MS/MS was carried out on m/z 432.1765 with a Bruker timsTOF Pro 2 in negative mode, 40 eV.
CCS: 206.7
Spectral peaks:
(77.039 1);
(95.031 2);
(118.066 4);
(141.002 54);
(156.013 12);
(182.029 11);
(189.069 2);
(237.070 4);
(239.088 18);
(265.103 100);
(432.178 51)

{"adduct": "[M-H]-", "formula": "C22H28FN3O3S", "smiles": "CC(C(=O)N(C)Cc1cccc(F)c1)N1CCC(NS(=O)(=O)c2ccccc2)CC1"}
